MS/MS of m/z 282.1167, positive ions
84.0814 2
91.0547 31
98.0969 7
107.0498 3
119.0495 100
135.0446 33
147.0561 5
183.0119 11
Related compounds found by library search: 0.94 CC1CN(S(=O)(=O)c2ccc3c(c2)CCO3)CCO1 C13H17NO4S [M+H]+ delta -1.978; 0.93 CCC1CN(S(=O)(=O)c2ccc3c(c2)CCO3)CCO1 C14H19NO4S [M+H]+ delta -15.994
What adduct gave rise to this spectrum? [M+H]+
Formula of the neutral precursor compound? C14H19NO3S
Annotate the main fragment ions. 183.0119 C8H7O3S+; 119.0495 C8H7O+; 98.0969 C6H12N+; 91.0547 C7H7+
Are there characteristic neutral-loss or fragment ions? 91.0547 = benzyl/tropylium, 84.0814 = tetrahydropyridinium (piperidine type)
Write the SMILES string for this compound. CC1CCCN(S(=O)(=O)c2ccc3c(c2)CCO3)C1
What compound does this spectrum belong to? 1-(2,3-dihydro-1-benzofuran-5-sulfonyl)-3-methylpiperidine
Which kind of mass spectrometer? Bruker timsTOF Pro 2
Energy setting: 40 eV
CCS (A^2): 161.6
